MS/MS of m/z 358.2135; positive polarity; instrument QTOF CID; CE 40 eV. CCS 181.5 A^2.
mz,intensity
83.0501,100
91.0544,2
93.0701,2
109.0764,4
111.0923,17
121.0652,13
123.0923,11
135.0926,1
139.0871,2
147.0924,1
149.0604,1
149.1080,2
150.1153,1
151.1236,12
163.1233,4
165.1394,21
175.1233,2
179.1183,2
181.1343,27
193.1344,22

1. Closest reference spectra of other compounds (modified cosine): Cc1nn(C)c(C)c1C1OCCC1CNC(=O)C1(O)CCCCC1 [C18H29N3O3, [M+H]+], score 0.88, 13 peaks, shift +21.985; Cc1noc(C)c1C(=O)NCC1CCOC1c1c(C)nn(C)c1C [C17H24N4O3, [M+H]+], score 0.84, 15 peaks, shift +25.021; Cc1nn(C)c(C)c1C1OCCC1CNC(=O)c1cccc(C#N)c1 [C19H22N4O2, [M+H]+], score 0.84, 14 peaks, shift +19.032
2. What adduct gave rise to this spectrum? [M+H]+
3. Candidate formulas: C15H30F3N3OS (+0.2 ppm), C20H27N3O3 (+2.7 ppm), C17H31ClF3NO (+4.5 ppm), C20H27F4N (-4.9 ppm); 41 CHNOPSFCl formulas within 10 ppm
4. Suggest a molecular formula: C20H27N3O3
5. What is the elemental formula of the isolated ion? C20H28N3O3+
6. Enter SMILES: Cc1ccc(OCC(=O)NCC2CCOC2c2c(C)nn(C)c2C)cc1
7. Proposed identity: 2-(4-methylphenoxy)-N-{[(2S,3R)-2-(1,3,5-trimethyl-1H-pyrazol-4-yl)oxolan-3-yl]methyl}acetamide
